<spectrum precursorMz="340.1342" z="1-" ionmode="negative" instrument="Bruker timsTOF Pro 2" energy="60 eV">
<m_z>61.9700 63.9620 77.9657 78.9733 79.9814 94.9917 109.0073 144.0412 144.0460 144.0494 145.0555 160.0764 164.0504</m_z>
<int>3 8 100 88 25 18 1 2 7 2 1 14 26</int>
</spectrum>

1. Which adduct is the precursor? [M-H]-
2. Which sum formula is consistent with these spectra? C15H23N3O4S
3. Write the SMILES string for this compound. COc1ccccc1C(C)CC(=O)N1CCN(S(N)(=O)=O)CC1
4. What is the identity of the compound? 4-[3-(2-methoxyphenyl)butanoyl]piperazine-1-sulfonamide
